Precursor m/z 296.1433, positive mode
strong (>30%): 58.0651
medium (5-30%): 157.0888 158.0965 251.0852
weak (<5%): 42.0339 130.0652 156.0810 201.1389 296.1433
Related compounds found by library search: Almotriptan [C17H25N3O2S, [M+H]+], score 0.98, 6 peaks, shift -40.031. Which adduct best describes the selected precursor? [M+H]+. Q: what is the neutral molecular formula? C14H21N3O2S. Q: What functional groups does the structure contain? tertiary amine, sulfonamide, benzene ring, indole. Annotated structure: CNS(=O)(=O)Cc1ccc2[nH]cc(CCN(C)C)c2c1. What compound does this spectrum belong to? sumatriptan. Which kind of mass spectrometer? Orbitrap ID-X. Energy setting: NCE 30%.
